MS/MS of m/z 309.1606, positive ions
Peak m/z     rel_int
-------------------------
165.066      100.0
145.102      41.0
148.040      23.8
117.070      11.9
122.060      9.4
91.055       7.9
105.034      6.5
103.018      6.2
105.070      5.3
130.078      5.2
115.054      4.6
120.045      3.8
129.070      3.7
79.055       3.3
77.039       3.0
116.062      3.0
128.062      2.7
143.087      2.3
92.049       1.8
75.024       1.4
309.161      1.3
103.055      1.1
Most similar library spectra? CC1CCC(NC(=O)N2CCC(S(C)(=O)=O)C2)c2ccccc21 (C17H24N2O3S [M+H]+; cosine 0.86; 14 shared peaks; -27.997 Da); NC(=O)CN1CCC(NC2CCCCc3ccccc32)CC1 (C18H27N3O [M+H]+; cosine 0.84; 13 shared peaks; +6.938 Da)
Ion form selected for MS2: [M+H]+
Monoisotopic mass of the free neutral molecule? 308.1525
What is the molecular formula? C19H20N2O2
Top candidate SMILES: CC1(NC(=O)c2ccc(C(N)=O)cc2)CCc2ccccc2C1
Which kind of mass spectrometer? Bruker timsTOF Pro 2
Which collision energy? 20/40/60 eV combined
CCS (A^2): 256.1
